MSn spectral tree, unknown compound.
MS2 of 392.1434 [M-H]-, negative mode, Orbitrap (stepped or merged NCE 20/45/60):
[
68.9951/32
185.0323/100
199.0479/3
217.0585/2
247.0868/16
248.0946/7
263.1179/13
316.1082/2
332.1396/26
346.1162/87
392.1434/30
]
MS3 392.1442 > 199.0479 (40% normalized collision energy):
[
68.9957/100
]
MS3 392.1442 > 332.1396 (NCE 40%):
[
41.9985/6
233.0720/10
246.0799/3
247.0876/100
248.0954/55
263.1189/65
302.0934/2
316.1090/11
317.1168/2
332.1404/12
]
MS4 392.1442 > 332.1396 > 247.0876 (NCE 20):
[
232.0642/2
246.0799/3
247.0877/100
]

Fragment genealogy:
C22H22N3O2S- -(C2H4S)-> C20H18N3O2- -(C4H7NO)-> C16H11N2O-
Elemental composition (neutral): C22H23N3O2S
Structure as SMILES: c1cc2nc(C(=O)N3CCSCC3)cc(Nc3cccc(OC)c3)c2cc1C
Identified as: N-(3-METHOXYPHENYL)-6-METHYL-2-(THIOMORPHOLINE-4-CARBONYL)QUINOLIN-4-AMINE
